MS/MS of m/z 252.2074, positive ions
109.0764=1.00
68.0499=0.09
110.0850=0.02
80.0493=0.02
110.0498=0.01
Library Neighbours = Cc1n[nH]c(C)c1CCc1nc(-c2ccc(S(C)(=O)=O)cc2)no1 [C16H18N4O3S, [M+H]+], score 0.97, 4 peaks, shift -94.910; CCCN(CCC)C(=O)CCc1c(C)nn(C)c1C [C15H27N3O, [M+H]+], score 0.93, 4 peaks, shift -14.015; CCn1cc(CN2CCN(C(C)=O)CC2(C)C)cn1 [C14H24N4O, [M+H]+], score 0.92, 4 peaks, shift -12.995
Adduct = [M+H]+
Formula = C14H25N3O
Fragments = 109.0764 C6H9N2+, 68.0499 C4H6N+
Smiles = Cc1n[nH]c(C)c1CNCC1CCOC1C(C)C
Name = [(3,5-dimethyl-1H-pyrazol-4-yl)methyl]({[(2R,3R)-2-(propan-2-yl)oxolan-3-yl]methyl})amine
Instrument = Bruker timsTOF Pro 2
Collision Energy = 60 eV
Ccs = 242.2
